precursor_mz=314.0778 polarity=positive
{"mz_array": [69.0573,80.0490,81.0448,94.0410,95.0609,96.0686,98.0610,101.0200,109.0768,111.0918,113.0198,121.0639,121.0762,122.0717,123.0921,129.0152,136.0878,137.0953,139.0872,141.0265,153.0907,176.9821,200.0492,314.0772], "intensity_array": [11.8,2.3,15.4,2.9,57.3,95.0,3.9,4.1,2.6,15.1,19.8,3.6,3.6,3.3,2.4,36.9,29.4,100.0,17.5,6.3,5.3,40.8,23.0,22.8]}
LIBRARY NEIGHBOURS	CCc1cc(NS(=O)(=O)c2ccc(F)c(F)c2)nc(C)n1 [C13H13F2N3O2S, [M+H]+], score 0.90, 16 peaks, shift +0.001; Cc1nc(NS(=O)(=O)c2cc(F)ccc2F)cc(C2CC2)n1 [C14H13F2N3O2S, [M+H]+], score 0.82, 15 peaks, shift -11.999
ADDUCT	[M+H]+
FORMULA	C13H13F2N3O2S
GROUPS	sulfonamide, benzene ring, pyrimidine, aryl fluoride
SMILES	CCc1cc(NS(=O)(=O)c2ccc(F)cc2F)nc(C)n1
INSTRUMENT	Bruker timsTOF Pro 2
COLLISION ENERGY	40 eV
CCS	168.6
